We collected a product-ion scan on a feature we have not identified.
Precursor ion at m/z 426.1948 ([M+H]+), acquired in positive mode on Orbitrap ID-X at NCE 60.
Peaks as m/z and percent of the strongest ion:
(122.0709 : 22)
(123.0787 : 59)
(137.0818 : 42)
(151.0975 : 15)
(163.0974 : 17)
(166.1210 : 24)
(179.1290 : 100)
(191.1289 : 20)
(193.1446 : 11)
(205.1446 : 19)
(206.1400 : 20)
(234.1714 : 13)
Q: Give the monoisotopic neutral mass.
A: 425.1885
Q: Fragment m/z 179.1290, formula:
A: C9H15N4+
Q: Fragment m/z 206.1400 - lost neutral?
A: C12H12O2S
Q: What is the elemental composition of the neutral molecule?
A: C22H27N5O2S
Q: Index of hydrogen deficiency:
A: 12
Q: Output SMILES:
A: c1cc(S(=O)(=O)N2CCN(c3ccc(N(CC)CC)nn3)CC2)cc2ccccc12
